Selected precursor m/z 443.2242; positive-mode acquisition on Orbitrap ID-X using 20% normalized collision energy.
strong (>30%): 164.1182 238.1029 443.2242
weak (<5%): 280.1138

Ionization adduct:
[M+H]+
Exact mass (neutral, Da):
442.2169
Which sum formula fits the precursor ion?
C27H28FN4O+
Major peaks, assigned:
280.1138 C18H15FNO+, 238.1029 C16H13FN+, 164.1182 C9H14N3+
Deduce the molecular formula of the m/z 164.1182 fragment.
C9H14N3+
Determine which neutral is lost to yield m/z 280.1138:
C9H13N3
Q: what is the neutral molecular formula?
C27H27FN4O
How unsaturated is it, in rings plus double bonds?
16
Can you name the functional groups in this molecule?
amide, benzene ring, pyridine, indole, piperazine, aryl fluoride
2D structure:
O=C(CCc1cn(Cc2ccccc2F)c2ccccc12)N1CCN(c2ccccn2)CC1
Q: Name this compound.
3-{1-[(2-FLUOROPHENYL)METHYL]-1H-INDOL-3-YL}-1-[4-(PYRIDIN-2-YL)PIPERAZIN-1-YL]PROPAN-1-ONE
